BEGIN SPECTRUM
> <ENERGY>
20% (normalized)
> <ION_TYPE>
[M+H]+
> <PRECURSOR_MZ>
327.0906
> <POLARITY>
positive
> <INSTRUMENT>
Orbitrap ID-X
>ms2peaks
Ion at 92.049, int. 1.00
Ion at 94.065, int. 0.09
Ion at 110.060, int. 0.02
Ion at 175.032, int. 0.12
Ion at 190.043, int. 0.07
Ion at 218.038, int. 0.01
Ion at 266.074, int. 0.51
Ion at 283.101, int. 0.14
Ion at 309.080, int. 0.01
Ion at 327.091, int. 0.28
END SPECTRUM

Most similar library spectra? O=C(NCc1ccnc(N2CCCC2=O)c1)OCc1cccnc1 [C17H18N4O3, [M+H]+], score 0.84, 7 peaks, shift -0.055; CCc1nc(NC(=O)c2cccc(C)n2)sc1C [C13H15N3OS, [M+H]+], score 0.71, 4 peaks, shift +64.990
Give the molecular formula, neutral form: C16H14N4O2S
Give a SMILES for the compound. O=C(NCc1nccnc1-c1cccs1)OCc1cccnc1
